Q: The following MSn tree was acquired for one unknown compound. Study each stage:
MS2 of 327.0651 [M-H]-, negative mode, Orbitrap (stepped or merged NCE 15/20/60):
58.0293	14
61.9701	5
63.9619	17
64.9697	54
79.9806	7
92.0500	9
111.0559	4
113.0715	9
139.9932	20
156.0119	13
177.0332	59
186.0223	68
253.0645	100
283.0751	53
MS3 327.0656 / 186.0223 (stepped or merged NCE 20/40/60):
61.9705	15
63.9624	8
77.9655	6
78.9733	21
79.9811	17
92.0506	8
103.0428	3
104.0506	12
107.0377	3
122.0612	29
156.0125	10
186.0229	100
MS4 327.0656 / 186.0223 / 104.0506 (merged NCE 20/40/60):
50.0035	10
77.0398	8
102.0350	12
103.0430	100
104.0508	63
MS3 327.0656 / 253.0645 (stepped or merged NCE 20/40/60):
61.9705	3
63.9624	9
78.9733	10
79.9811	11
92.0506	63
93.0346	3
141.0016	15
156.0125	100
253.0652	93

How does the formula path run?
C13H15N2O6S-, minus C6H7NO3 gives C7H8NO3S-
C13H15N2O6S-, minus C2H2O3 gives C11H13N2O3S-
Which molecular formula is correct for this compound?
C13H16N2O6S
SMILES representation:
COc1ccc(S(=O)(=O)NC2CC(=O)N(C)C2)cc1C(=O)O
